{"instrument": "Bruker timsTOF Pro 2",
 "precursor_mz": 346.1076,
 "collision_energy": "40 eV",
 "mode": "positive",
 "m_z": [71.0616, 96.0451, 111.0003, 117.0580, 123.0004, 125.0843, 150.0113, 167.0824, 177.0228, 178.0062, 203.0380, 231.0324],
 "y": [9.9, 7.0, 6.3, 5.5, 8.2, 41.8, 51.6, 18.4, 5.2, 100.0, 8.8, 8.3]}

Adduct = [M+H]+
Formula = C16H16ClN5O2
Smiles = CCCc1ncc(CNC(=O)c2cn(-c3ccccc3Cl)nn2)o1
